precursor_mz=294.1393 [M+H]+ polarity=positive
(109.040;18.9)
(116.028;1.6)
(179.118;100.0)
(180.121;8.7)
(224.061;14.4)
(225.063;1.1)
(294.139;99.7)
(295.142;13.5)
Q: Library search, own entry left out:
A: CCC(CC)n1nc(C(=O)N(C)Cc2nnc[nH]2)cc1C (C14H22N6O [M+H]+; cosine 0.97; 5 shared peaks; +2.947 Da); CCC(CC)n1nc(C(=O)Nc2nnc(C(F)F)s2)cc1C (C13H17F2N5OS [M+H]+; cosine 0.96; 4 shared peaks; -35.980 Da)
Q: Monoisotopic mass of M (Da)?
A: 293.1310
Q: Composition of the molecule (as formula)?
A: C13H19N5OS
Q: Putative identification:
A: 5-methyl-N-(5-methyl-1,3,4-thiadiazol-2-yl)-1-(pentan-3-yl)-1H-pyrazole-3-carboxamide
Q: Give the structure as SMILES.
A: CCC(CC)n1nc(C(=O)Nc2nnc(C)s2)cc1C
Q: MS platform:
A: Bruker timsTOF Pro 2
Q: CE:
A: 20 eV
Q: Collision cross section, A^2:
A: 171.1
